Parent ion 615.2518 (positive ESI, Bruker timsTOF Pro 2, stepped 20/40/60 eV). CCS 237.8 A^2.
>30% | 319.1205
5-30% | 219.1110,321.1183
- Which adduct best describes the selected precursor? [2M+Na]+
- Formula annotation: C13H20N4O2S
